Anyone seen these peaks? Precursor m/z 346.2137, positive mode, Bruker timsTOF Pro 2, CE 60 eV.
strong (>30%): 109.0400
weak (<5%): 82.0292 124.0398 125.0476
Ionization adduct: [M+H]+
neutral_monoisotopic_mass: 345.2052
From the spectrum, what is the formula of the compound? C19H27N3O3
Which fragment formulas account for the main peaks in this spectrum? 109.0400 C5H5N2O+
Deduced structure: CCOc1ccc(OCC)c(NC(=O)c2cnn(C(C)(C)C)c2C)c1
